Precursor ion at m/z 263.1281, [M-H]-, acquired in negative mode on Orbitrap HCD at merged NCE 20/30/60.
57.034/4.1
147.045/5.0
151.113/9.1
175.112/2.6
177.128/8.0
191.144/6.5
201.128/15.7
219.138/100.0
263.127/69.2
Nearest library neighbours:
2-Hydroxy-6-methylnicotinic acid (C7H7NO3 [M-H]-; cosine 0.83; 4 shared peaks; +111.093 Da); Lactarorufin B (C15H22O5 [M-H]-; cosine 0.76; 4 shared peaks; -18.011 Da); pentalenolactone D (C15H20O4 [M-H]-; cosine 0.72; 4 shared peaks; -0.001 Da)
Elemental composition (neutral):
C15H20O4
Determine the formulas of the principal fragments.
219.138 C14H19O2-; 201.128 C14H17O-; 191.144 C13H19O-; 177.128 C12H17O-
Natural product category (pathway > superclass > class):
Terpenoids > Sesquiterpenoids
Candidate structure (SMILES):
C12(C)CCC3OC3(C)CC3OC(=O)C(C)=C3CC1O2
Reported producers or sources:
Vepris unifoliolata, Smyrnium olusatrum
